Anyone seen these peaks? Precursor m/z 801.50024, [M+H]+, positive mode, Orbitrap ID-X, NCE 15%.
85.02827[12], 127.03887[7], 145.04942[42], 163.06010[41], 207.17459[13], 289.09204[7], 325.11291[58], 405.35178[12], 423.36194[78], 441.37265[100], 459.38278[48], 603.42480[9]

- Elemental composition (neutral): C42H72O14
- Connectivity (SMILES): CC(CCC(OC1OC(CO)C(O)C(O)C1OC1OC(CO)C(O)C(O)C1O)C(C)(C)O)C1CCC2(C)C3CC=C4C(CCC(O)C4(C)C)C3(C)C(O)CC12C
- Exam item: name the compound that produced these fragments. Mogroside II-A
